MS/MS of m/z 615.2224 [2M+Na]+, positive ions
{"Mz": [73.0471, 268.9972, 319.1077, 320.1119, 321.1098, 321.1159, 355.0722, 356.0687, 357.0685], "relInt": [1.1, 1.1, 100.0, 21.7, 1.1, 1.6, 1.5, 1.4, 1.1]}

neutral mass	296.1172
formula	C14H17FN2O4
groups	amide, alcohol, benzene ring, piperidine, aryl fluoride
smiles	NC(=O)C1(O)CCN(C(=O)COc2ccccc2F)CC1
instrument	Bruker timsTOF Pro 2
collision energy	40 eV
ccs	225.8
